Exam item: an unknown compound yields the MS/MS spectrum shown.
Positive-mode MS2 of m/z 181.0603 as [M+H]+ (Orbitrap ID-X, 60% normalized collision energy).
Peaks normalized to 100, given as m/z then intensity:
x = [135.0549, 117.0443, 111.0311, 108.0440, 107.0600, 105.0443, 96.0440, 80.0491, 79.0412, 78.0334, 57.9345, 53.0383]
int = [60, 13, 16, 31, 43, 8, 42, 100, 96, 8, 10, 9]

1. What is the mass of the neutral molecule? 180.0535
2. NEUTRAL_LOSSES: CH2O2 (formic acid (or H2O + CO)) to 135.0549
3. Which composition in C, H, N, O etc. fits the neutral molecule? C8H8N2O3
4. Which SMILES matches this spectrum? O=C(O)CNC(=O)c1cccnc1
5. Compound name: Nicotinuric acid
